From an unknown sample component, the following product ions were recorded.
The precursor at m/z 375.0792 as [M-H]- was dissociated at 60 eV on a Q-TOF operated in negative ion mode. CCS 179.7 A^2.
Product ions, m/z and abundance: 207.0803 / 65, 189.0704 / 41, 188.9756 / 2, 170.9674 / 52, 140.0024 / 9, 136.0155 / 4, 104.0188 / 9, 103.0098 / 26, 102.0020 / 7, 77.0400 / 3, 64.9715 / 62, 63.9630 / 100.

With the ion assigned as [M-H]-, the free molecule has mass 375.0792 + 1.0073 = 376.0865.
Taking C15H21ClN2O5S from the 163 candidates at 10 ppm (+1.3 ppm error, RDBE 6).
Consistent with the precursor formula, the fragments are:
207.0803 C7H15N2O3S-, loss of C8H5ClO2
189.0704 C7H13N2O2S-, loss of C8H7ClO3
170.9674 C7H4ClOS-, loss of C8H16N2O4
104.0188 C3H6NOS-, loss of C12H14ClNO4
103.0098 C3H5NOS-, loss of C12H15ClNO4
64.9715 HO2S-, loss of C15H19ClN2O3
63.9630 O2S-, loss of C15H20ClN2O3
Everything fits 5-chloro-2-methyl-3-{[1-(morpholin-4-yl)propan-2-yl]sulfamoyl}benzoic acid, C15H21ClN2O5S, SMILES C1COCCN1CC(C)NS(=O)(=O)c1cc(Cl)cc(C(=O)O)c1C.
